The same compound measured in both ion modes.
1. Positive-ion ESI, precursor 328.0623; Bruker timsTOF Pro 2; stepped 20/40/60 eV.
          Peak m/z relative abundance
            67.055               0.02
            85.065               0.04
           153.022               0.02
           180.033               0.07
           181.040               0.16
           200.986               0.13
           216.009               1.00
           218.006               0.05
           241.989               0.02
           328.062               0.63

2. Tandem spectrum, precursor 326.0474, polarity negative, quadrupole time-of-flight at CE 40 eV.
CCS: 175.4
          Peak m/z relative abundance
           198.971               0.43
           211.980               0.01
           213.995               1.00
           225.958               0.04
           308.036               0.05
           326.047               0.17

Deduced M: 327.0550 from 328.0623 as [M+H]+; 327.0547 from 326.0474 as [M-H]-.
Formula: C14H15Cl2N3O2
Fragments: from the [M-H]- precursor, 308.036 C14H12Cl2N3O-, 225.958 C8H2Cl2N3O-, 213.995 C8H6Cl2N3-
Smiles: Cn1c(NC(=O)C2CCOCC2)nc2cc(Cl)c(Cl)cc21
